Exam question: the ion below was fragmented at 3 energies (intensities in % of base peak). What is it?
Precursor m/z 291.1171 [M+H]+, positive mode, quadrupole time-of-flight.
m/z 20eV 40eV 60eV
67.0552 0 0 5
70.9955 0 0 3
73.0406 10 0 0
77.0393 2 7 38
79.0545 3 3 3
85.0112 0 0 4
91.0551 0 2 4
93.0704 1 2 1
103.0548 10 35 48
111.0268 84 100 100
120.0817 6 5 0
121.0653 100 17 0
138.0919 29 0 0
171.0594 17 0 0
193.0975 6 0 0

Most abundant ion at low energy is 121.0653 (C8H9O+); at high energy it is 111.0268 (C6H7S+).
{"fragments": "171.0594 C7H11N2OS+; 138.0919 C8H12NO+; 121.0653 C8H9O+; 111.0268 C6H7S+; 103.0548 C8H7+; 77.0393 C6H5+; 73.0406 C2H5N2O+", "formula": "C15H18N2O2S", "smiles": "Cc1ccsc1CNC(=O)NC(CO)c1ccccc1", "name": "1-[(1S)-2-hydroxy-1-phenylethyl]-3-[(3-methylthiophen-2-yl)methyl]urea"}
